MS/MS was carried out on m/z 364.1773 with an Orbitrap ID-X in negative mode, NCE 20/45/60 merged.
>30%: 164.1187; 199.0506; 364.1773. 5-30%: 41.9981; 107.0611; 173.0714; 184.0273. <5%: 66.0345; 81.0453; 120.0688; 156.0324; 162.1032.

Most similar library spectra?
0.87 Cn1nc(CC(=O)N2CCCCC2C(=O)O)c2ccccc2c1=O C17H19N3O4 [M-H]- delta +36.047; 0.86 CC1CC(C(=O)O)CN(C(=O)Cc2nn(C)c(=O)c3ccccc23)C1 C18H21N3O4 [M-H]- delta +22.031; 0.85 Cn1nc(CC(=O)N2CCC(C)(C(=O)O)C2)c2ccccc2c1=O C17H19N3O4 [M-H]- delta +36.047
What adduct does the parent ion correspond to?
[M-H]-
Formula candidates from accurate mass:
C20H23N5O2 (-1.6 ppm), C13H28F4N3O2P (-2.6 ppm), C17H32FNO2S2 (-3.5 ppm), C15H26F3N5S (-4.2 ppm), C14H29Cl2N7 (-4.3 ppm); 21 CHNOPSFCl formulas within 5 ppm
So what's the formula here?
C20H23N5O2
Peak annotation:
199.0506 C11H7N2O2-; 164.1187 C9H14N3-; 41.9981 CNO-
In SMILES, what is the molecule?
Cc1[nH]ncc1C1CCN(C(=O)Nc2ccc3ccc(=O)n(C)c3c2)CC1
